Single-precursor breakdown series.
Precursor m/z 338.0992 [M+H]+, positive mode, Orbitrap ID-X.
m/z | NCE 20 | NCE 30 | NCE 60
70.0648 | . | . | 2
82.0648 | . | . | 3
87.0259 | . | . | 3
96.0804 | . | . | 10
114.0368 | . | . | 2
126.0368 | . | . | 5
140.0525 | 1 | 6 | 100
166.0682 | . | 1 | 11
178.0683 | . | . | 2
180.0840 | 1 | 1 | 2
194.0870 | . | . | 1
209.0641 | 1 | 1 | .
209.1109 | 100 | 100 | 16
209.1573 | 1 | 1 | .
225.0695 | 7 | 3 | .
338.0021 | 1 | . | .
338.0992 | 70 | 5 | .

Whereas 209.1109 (C11H17N2S+) is the most intense fragment under gentle conditions, 140.0525 (C7H10NS+) prevails under harsh ones.
Question: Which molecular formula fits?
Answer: C15H19N3O2S2
Question: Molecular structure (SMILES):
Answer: Cc1nc(C2CCCN(Cc3nc(C(=O)O)cs3)C2)sc1C
